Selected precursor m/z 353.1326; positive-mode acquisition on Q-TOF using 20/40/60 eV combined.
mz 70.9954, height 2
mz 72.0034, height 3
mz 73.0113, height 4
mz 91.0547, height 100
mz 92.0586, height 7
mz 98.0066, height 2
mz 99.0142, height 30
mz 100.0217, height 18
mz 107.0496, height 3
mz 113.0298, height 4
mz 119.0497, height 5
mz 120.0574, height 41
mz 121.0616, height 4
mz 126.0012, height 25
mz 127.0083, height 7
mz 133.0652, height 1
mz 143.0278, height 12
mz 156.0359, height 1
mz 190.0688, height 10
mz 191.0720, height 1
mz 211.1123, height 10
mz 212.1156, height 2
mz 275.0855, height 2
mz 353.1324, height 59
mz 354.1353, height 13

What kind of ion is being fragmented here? [M+H]+. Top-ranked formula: C20H20N2O2S. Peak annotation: 120.0574 C8H8O+; 99.0142 C4H5NS+; 91.0547 C7H7+. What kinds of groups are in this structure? amide; benzene ring; thiazole. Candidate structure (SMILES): c1(C)ncsc1C(=O)NCCc1ccc(OCc2ccccc2)cc1. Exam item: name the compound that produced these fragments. N-{2-[4-(benzyloxy)phenyl]ethyl}-4-methyl-1,3-thiazole-5-carboxamide.
